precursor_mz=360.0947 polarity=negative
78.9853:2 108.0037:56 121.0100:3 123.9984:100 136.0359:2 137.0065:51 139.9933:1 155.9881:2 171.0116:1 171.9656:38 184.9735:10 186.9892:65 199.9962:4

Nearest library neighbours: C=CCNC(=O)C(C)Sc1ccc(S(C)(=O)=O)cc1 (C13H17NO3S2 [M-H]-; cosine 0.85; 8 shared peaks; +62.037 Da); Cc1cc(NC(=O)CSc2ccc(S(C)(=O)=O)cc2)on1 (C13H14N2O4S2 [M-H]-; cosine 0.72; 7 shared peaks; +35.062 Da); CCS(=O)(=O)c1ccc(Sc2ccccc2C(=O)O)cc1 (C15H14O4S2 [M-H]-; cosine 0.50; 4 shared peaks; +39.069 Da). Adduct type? [M+HCOO]-. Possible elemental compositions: C12H21ClF2NO2P (-0.5 ppm), C14H21NO3S2 (+0.7 ppm), C13H21Cl2F2NO (-1.0 ppm), C13H17NO8 (+3.4 ppm), C11H19F2NO5S (+4.1 ppm); 46 CHNOPSFCl formulas within 10 ppm. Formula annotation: C14H21NO3S2. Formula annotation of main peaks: 186.9892 C7H7O2S2-; 184.9735 C7H5O2S2-; 171.9656 C6H4O2S2-; 137.0065 C7H5OS-; 123.9984 C6H4OS-; 108.0037 C6H4S-. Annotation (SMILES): CS(=O)(=O)c1ccc(SC(C)C(=O)NC(C)(C)C)cc1. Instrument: Bruker timsTOF Pro 2. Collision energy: 60 eV. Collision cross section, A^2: 179.0.
